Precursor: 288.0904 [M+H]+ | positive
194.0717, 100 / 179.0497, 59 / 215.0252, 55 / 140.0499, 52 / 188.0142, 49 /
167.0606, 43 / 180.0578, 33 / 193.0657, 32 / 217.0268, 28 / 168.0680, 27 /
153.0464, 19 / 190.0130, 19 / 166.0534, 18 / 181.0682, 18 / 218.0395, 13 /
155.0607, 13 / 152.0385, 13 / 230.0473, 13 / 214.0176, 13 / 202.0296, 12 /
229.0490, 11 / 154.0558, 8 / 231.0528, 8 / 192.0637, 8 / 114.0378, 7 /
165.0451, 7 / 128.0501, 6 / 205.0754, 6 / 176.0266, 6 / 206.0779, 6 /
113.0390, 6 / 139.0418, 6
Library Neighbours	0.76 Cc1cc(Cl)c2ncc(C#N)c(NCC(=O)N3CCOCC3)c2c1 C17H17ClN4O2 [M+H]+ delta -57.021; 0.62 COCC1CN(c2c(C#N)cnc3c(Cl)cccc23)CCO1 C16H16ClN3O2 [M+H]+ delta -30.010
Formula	C15H14ClN3O
Smiles	Cc1cc(Cl)c2ncc(C#N)c(N3CC(CO)C3)c2c1
Name	8-chloro-4-[3-(hydroxymethyl)azetidin-1-yl]-6-methylquinoline-3-carbonitrile
Instrument	Bruker timsTOF Pro 2
Collision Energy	60 eV
Ccs	165.5
